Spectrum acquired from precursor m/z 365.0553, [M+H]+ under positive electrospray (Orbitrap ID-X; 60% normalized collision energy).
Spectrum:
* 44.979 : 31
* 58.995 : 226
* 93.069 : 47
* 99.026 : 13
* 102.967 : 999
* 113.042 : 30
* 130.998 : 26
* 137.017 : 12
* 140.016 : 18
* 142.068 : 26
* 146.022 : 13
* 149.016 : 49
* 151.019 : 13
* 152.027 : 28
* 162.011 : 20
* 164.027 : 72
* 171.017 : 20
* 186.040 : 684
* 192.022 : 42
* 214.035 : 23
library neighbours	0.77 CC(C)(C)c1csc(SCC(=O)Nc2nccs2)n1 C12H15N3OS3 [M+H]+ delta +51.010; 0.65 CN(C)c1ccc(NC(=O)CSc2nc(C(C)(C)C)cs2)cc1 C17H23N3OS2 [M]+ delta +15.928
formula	C15H16N4OS3
precursor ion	C15H17N4OS3+
fragments	192.022 C8H6N3OS+; 186.040 C8H12NS2+; 164.027 C7H6N3S+; 58.995 C2H3S+; 44.979 CHS+
smiles	CC(C)(C)c1csc(SCC(=O)Nc2cccc3nsnc23)n1
